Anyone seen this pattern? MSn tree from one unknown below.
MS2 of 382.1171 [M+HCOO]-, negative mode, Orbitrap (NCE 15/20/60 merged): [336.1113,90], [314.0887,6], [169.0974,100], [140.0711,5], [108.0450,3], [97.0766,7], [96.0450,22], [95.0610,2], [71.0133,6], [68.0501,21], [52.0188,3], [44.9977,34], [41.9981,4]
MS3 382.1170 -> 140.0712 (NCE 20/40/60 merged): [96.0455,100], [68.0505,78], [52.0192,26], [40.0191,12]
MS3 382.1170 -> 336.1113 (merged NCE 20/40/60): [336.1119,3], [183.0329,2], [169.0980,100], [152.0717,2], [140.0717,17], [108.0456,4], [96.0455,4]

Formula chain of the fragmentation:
C17H21ClN3O5- -(C10H11ClN2O3)-> C7H10NO2-
C17H21ClN3O5- -(CH2O2)-> C16H19ClN3O3-
FORMULA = C16H20ClN3O3
SMILES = CC1OC2(CCN(C(=O)NCc3ccccc3Cl)CC2)NC1=O
